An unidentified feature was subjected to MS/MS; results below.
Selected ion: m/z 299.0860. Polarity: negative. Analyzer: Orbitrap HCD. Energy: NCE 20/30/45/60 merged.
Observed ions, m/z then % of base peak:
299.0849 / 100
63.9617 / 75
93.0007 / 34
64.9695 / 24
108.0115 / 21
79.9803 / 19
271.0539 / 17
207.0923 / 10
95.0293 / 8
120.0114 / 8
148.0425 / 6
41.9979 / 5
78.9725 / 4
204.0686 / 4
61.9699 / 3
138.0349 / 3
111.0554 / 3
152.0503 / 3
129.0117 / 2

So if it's [M-H]-, the molecule itself is 299.0860 + 1.0073 = 300.0933 Da.
Of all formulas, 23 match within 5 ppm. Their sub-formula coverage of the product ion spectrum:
C16H16N2O2S +0.1 ppm, 82%
C7H18FN6O2PS -0.3 ppm, 91%
C8H20N4O4S2 +2.3 ppm, 90%
C13H17FN2O3S -3.7 ppm, 100%
C11H11F3N6O -4.6 ppm, 17%
Best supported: C13H17FN2O3S, mass error -3.7 ppm, RDBE 6.
Sub-formulas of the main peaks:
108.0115 C2H6NO2S-, loss of C11H10FNO
93.0007 C2H5O2S-, loss of C11H11FN2O
79.9803 H2NO2S-, loss of C13H14FNO
64.9695 HO2S-, loss of C13H15FN2O
63.9617 O2S-, loss of C13H16FN2O
Substructures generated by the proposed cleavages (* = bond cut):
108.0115 *NS(=O)(=O)CC
93.0007 *S(=O)(=O)CC
79.9803 *NS(*)(=O)=O
These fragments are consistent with N-[1-(4-FLUOROBENZOYL)PYRROLIDIN-3-YL]ETHANE-1-SULFONAMIDE, C13H17FN2O3S (CCS(=O)(=O)NC1CCN(C(=O)c2ccc(F)cc2)C1).
